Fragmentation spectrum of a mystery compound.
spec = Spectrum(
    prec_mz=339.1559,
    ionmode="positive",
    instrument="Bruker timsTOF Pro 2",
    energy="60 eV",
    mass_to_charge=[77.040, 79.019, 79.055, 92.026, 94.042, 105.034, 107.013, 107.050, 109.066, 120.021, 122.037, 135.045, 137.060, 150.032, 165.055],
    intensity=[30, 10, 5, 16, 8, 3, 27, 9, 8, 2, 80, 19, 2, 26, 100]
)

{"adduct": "[M+H]+", "neutral_mass": "338.1478", "precursor_ion": "C16H23N2O6+", "fragments": "165.055 C9H9O3+; 135.045 C8H7O2+; 122.037 C7H6O2+; 92.026 C6H4O+; 77.040 C6H5+", "diagnostic_ions": "135.045 = methylenedioxybenzyl or methoxybenzoyl, 105.034 = benzoyl, 77.040 = phenyl", "formula": "C16H22N2O6", "rdbe": "7", "groups": "carboxylic acid, amide, alcohol, methoxy, tertiary amine, benzene ring, pyrrolidine", "name": "2-{[(4R)-1-(2,4-dimethoxybenzoyl)-4-hydroxypyrrolidin-3-yl](methyl)amino}acetic acid", "smiles": "COc1ccc(C(=O)N2CC(O)C(N(C)CC(=O)O)C2)c(OC)c1"}
